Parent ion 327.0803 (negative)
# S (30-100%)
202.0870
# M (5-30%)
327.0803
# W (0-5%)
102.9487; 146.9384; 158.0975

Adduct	[M-H]-
Candidate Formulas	C20H12F4 (+0.2 ppm), C17H16N2O3S (-1.8 ppm), C11H15F3N2O6 (-2.0 ppm); 42 CHNOPSFCl formulas within 5 ppm
Formula	C17H16N2O3S
Fragments	202.0870 C12H12NO2-, 158.0975 C11H12N-
Smiles	O=C1OC2(CCN(C(=O)Nc3cccs3)CC2)c2ccccc21
Instrument	Orbitrap ID-X
Collision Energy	NCE 20/30/60 merged
